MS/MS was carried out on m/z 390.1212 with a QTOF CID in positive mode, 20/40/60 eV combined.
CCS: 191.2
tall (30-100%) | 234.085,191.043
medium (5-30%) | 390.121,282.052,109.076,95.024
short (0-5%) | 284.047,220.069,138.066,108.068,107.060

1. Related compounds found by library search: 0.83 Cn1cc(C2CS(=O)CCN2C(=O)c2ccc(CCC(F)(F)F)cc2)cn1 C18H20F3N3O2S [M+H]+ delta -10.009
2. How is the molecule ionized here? [M+H]+
3. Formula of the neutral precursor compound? C15H18F3N5O2S
4. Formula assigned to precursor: C15H19F3N5O2S+
5. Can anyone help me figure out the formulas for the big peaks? 234.085 C9H11F3N3O+; 191.043 C7H6F3N2O+; 95.024 C4H3N2O+
6. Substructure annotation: amide; pyrazole; trifluoromethyl
7. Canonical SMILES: Cn1cc(C2CS(=O)CCN2C(=O)c2cnn(CCC(F)(F)F)c2)cn1
